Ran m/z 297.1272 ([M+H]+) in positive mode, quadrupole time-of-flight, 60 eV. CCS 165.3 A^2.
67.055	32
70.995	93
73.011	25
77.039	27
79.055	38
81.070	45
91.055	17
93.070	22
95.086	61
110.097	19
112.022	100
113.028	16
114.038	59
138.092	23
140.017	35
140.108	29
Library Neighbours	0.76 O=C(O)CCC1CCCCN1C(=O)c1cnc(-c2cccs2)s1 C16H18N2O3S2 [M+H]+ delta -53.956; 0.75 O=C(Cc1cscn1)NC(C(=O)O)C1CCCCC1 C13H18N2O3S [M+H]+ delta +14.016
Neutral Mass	296.1195
Candidate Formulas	C12H14F2N6O (+0.7 ppm), C14H20N2O3S (+1.6 ppm), C19H17FO2 (-4.5 ppm), C6H16F4N6O3 (-7.0 ppm); 34 CHNOPSFCl formulas within 10 ppm
Formula	C14H20N2O3S
Fragments	114.038 C5H8NS+, 112.022 C5H6NS+, 95.086 C7H11+
Groups	carboxylic acid, amide, piperidine, thiazole
Smiles	Cc1nc(C)c(C(=O)N2CCCCC2CCC(=O)O)s1
